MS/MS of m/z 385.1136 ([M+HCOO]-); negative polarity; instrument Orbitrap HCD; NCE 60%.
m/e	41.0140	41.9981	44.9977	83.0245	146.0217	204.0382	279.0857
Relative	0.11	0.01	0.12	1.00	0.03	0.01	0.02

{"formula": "C15H15F3N4O2", "groups": "amide, pyridine, trifluoromethyl", "smiles": "Cc1nc(C2(NC(=O)c3ccc(C(F)(F)F)nc3)CCCC2)no1"}
